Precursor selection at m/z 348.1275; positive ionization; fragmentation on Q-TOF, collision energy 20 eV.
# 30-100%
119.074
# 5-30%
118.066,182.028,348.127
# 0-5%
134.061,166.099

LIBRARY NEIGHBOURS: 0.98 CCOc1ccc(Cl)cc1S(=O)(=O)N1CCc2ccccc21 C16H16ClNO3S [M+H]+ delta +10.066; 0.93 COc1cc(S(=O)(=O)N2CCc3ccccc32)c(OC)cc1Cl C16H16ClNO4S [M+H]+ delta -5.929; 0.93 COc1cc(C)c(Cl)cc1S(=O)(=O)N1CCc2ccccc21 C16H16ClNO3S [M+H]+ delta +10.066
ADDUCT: [M+H]+
NEUTRAL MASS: 347.1191
CANDIDATE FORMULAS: C20H23Cl2N (-1.5 ppm), C18H21NO4S (+3.2 ppm), C12H21ClF3N3O3 (-6.1 ppm), C12H26ClNO6S (+9.5 ppm), C11H26NO7PS (+10.0 ppm); 71 CHNOPSFCl formulas within 10 ppm
FORMULA: C18H21NO4S
SMILES: CCOc1ccc(OCC)c(S(=O)(=O)N2CCc3ccccc32)c1
NAME: 1-(2,5-diethoxybenzenesulfonyl)-2,3-dihydro-1H-indole
